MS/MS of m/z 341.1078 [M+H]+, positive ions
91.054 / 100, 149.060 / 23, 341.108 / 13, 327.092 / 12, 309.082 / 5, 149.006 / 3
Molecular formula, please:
C17H16N4O2S
Formula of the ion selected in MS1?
C17H17N4O2S+
Top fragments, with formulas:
327.092 C16H15N4O2S+, 309.082 C16H13N4OS+, 149.060 C9H9O2+, 91.054 C7H7+
Annotated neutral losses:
CH4O (methanol) to 309.082
Which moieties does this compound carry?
ester, methoxy, thioether, benzene ring
Can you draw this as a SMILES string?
COC(=O)c1ccc(CSc2nnnn2Cc2ccccc2)cc1
MS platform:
Orbitrap ID-X
Which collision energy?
NCE 15%
